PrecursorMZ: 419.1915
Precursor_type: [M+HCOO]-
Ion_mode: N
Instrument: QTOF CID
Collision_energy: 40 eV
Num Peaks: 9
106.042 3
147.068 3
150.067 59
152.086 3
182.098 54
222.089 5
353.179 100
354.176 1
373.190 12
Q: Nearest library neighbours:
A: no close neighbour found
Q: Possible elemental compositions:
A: C17H25F3N4O2 (+0.9 ppm), C22H28ClFN2 (+2.1 ppm), C19H34O3S2 (-4.4 ppm), C17H28F2N4OS (-5.1 ppm), C19H28F2O5 (+7.5 ppm); 65 CHNOPSFCl formulas within 10 ppm
Q: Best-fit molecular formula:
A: C17H25F3N4O2
Q: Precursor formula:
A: C18H26F3N4O4-
Q: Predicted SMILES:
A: CCn1cc(CNC(=O)N2CCC(C(F)(F)F)C3(CCOCC3)C2)cn1
